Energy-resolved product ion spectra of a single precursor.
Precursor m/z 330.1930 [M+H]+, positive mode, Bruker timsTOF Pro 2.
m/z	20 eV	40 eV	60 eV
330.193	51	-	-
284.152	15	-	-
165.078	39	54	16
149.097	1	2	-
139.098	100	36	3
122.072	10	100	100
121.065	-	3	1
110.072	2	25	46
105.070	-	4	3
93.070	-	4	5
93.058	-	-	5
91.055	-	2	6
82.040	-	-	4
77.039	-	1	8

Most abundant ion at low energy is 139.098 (C6H11N4+); at high energy it is 122.072 (C6H8N3+).
Question: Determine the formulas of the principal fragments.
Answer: 284.152 C15H18N5O+, 165.078 C7H9N4O+, 139.098 C6H11N4+, 122.072 C6H8N3+, 110.072 C5H8N3+
Question: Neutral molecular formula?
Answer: C17H23N5O2
Question: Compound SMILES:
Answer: C(NC(=O)NCc1nnc2n1CCC2)c1ccc(COCC)cc1
